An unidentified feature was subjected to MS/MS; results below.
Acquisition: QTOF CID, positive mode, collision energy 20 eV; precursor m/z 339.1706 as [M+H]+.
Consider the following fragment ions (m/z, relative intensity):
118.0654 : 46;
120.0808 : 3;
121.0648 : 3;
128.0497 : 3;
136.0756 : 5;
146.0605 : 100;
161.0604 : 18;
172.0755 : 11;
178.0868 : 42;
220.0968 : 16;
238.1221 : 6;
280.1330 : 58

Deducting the [M+H]+ adduct from the precursor gives 339.1706 - 1.0073 = 338.1633 Da.
10 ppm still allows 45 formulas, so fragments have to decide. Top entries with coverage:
C20H22N2O3 +0.8 ppm, 100%
C14H23N6O2P +3.9 ppm, 100%
C13H19FN8O2 +5.4 ppm, 100%
Rather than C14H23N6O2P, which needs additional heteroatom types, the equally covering C20H22N2O3 is selected (+0.8 ppm, RDBE 11).
So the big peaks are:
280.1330 C18H18NO2+, loss of C2H5NO
220.0968 C12H14NO3+, loss of C8H9N
178.0868 C10H12NO2+, loss of C10H11NO
172.0755 C11H10NO+, loss of C9H13NO2
161.0604 C10H9O2+, loss of C10H14N2O
146.0605 C9H8NO+, loss of C11H15NO2
118.0654 C8H8N+, loss of C12H15NO3
These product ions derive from COc1ccc(C(CC(=O)N2CCc3ccccc32)NC(C)=O)cc1, molecular formula C20H22N2O3.
